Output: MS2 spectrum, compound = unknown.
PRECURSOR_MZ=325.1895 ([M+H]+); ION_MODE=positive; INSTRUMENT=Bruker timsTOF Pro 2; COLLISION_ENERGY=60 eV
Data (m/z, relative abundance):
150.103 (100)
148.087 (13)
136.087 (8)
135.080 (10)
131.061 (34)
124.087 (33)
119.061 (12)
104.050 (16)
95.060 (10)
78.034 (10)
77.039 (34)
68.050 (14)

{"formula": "C16H20N8", "smiles": "CCc1nc2n(n1)CC(NCc1nnnn1-c1ccccc1)CC2"}
